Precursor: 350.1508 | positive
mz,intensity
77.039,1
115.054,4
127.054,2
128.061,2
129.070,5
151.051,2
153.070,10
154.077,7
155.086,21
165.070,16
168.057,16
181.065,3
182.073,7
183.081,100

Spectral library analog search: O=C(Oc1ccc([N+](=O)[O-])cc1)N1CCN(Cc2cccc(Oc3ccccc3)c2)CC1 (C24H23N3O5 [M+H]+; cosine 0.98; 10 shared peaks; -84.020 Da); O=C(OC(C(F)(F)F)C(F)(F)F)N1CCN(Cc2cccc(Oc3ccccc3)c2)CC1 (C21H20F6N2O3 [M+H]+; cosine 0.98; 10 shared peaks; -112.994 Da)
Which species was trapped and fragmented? [M+H]+
What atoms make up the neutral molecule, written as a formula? C20H19N3O3
Composition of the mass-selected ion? C20H20N3O3+
Proposed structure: Cc1n[nH]c(=O)c(C(=O)NCc2cccc(Oc3ccccc3)c2)c1C
Instrument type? Bruker timsTOF Pro 2
CE: 40 eV
Collision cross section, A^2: 188.0
